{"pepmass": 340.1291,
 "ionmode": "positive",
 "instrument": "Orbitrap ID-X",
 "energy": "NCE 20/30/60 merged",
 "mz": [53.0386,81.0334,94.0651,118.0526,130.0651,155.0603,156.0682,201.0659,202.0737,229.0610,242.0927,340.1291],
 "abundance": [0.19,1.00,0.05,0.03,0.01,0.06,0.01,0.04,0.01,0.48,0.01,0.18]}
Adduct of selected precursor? [M+H]+. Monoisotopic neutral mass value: 339.1219. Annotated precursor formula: C18H18N3O4+. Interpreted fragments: 229.0610 C12H9N2O3+; 81.0334 C5H5O+; 53.0386 C4H5+. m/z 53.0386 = C4H5+. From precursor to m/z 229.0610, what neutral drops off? C6H9NO. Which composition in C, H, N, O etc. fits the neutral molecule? C18H17N3O4. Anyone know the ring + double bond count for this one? 12. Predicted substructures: carboxylic acid; amide; benzene ring; furan; pyrazole. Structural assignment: Cc1c(C(=O)O)cnn1-c1ccc(C(=O)N(C)Cc2ccoc2)cc1.
